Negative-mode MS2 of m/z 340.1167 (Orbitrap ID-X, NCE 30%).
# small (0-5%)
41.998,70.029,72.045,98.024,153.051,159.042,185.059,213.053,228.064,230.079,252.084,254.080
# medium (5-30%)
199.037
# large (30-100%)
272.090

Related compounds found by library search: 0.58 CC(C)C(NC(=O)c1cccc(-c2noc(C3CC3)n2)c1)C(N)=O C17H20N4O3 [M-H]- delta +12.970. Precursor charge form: [M-H]-. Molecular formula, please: C17H18F3NO3. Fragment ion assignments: 272.090 C13H13F3NO2-, 199.037 C10H6F3O-. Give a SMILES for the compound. CC(O)(CNC(=O)CCc1ccc(C(F)(F)F)cc1)c1ccco1.
